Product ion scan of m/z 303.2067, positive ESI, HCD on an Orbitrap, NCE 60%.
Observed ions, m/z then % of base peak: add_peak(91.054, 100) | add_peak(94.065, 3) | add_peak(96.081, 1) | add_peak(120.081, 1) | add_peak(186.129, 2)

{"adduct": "[M+H]+", "formula": "C18H26N2O2", "fragments": "91.054 C7H7+", "smiles": "CC(C)(C)OC(=O)NC1CN(Cc2ccccc2)CC12CC2"}
